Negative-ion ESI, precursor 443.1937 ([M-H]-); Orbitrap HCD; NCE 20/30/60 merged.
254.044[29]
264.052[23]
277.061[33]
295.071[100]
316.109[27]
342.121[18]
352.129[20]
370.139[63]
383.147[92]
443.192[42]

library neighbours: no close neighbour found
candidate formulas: C22H28N4O6 (+0.2 ppm), C25H33ClN2OS (+1.7 ppm), C14H31F2N8O2PS (+3.0 ppm); 78 CHNOPSFCl formulas within 5 ppm
formula: C22H28N4O6
fragments: 352.129 C19H18N3O4-; 342.121 C18H18N2O5-; 316.109 C19H14N3O2-; 295.071 C16H11N2O4-; 277.061 C16H9N2O3-
groups: ketone, phenol, alcohol, secondary amine, aniline nitrogen, benzene ring
name: mitoxantrone
smiles: O=C1c2c(O)ccc(O)c2C(=O)c2c(NCCNCCO)ccc(NCCNCCO)c21
